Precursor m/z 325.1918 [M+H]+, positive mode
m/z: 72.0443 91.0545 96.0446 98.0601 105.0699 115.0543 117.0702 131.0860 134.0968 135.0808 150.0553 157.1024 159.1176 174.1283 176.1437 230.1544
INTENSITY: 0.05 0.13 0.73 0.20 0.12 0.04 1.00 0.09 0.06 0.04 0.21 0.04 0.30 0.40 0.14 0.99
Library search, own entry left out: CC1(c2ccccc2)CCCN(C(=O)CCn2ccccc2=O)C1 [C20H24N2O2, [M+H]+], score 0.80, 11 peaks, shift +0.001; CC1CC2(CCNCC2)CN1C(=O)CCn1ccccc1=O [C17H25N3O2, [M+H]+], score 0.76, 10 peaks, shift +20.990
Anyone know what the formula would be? C20H24N2O2
Diagnostic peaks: 91.0545 = benzyl/tropylium
Annotated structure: CC1CC(c2ccccc2)C(C)N1C(=O)CCn1ccccc1=O
Record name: 1-[3-(2,5-dimethyl-3-phenylpyrrolidin-1-yl)-3-oxopropyl]-1,2-dihydropyridin-2-one
Which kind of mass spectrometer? Bruker timsTOF Pro 2
CE: 40 eV
CCS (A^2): 179.8
